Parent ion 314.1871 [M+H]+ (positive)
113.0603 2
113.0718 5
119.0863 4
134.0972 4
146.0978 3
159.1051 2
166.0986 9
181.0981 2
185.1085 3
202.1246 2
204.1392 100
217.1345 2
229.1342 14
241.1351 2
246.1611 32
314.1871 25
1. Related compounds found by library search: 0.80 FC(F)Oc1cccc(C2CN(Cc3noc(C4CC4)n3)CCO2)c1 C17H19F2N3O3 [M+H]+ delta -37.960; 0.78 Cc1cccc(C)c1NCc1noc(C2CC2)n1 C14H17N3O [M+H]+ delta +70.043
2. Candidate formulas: C9H25FN7O2P (+2.2 ppm), C18H23N3O2 (+2.5 ppm), C10H27N5O4S (+4.6 ppm), C15H24F5N (-9.8 ppm); 25 CHNOPSFCl formulas within 10 ppm
3. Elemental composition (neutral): C18H23N3O2
4. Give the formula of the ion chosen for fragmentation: C18H24N3O2+
5. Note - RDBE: 9
6. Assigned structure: CCc1ccc(C2CN(Cc3noc(C4CC4)n3)CCO2)cc1
7. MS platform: Bruker timsTOF Pro 2
8. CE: 20 eV
9. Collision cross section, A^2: 184.3
